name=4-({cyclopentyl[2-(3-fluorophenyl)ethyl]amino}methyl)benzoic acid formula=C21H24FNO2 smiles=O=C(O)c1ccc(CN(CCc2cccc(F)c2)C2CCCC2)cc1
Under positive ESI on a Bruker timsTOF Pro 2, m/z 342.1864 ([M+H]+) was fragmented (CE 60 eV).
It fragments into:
77.039 16
79.055 4
91.054 2
103.055 6
107.050 100
123.061 3
135.044 38
Collision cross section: 179.4
